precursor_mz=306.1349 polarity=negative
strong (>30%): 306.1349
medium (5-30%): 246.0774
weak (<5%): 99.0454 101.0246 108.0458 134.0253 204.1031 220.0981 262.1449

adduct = [M-H]-
neutral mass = 307.1420
formula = C16H21NO5
fragments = 262.1449 C15H20NO3-, 246.0774 C13H12NO4-, 220.0981 C12H14NO3-
smiles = CCCOc1ccccc1NC(=O)C1CC(C)C(C(=O)O)O1
instrument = Orbitrap ID-X
collision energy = 20% (normalized)
